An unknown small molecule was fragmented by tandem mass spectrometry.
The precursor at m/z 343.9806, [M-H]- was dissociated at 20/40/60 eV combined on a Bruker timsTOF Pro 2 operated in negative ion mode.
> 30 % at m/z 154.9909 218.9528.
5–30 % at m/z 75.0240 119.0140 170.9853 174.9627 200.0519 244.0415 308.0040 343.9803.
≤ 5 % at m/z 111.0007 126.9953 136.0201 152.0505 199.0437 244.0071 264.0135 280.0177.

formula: C13H9ClFNO5S
smiles: N(c1c(O)cccc1F)S(=O)(=O)c1ccc(C(=O)O)cc1Cl
